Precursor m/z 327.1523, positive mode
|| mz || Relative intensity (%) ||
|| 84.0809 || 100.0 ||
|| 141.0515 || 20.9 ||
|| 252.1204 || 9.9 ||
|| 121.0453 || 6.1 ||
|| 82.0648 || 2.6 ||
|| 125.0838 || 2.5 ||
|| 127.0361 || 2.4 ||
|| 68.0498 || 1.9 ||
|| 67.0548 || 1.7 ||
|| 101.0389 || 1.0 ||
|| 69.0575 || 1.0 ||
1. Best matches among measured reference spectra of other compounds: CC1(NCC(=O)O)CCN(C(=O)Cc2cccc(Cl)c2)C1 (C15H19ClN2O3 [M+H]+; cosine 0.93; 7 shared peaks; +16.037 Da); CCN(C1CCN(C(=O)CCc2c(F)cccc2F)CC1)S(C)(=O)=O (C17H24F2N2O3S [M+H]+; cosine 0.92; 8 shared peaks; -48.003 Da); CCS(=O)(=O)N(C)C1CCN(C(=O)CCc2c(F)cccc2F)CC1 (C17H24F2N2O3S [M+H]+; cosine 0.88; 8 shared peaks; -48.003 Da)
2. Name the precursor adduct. [M+H]+
3. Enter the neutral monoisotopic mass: 326.1442
4. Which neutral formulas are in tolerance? C16H20F2N2O3 (+2.5 ppm), C24H19F (-6.3 ppm), C11H20F6N2O2 (+6.5 ppm); 44 CHNOPSFCl formulas within 10 ppm
5. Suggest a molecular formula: C16H20F2N2O3
6. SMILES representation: CC1(NCC(=O)O)CCN(C(=O)CCc2cc(F)ccc2F)C1
7. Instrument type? Bruker timsTOF Pro 2
8. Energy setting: 40 eV
9. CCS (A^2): 164.5
